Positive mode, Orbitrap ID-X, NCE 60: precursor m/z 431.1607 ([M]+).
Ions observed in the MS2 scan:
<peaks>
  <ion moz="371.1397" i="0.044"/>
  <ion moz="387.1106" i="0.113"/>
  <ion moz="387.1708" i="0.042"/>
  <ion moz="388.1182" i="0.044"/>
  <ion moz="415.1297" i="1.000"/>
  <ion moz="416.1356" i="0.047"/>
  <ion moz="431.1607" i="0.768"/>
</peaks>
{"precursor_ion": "C25H23N2O5+", "fragments": "416.1356 C24H20N2O5+; 415.1297 C24H19N2O5+; 387.1106 C23H17NO5+", "formula": "C25H23N2O5+", "class": "1-benzopyrans", "groups": "carboxylic acid; aniline nitrogen; benzene ring", "smiles": "CN(C)c1ccc2c(-c3ccc(C(=O)O)cc3C(=O)O)c3ccc(=[N+](C)C)cc-3oc2c1", "name": "5-carboxy methylrhodamine"}
